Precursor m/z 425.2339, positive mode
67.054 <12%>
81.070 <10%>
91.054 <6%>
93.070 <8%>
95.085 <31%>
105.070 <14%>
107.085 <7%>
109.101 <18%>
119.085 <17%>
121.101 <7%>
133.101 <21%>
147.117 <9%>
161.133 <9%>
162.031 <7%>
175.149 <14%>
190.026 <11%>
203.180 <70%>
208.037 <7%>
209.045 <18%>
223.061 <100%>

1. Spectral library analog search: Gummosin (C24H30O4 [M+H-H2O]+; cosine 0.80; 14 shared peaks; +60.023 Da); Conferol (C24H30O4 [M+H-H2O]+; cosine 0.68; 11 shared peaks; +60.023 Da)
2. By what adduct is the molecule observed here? [M+H-H2O]+
3. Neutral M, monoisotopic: 442.2355
4. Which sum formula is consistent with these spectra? C26H34O6
5. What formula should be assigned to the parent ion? C26H33O5+
6. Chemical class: Coumarins and derivatives
7. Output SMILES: COc1cc2ccc(=O)oc2c(OC)c1OCC1C(C)=CCC2C(C)(C)C(O)CCC12C
8. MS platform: Orbitrap ID-X
9. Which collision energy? NCE 15/20/60 merged
